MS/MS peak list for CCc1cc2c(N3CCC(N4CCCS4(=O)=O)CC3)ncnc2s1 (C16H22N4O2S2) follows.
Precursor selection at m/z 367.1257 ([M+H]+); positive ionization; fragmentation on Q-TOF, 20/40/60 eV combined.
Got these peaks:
m/z 163.033:30 [C8H7N2S+]  164.041:52 [C8H8N2S+]  178.056:28  192.060:267 [C9H10N3S+]  204.061:29 [C10H10N3S+]  205.069:45  206.075:83 [C10H12N3S+]  218.076:71 [C11H12N3S+]  232.092:22 [C12H14N3S+]  246.107:167 [C13H16N3S+]  275.133:384 [C14H19N4S+]  367.127:999 [C16H23N4O2S2+]
Ion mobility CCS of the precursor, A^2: 182.3
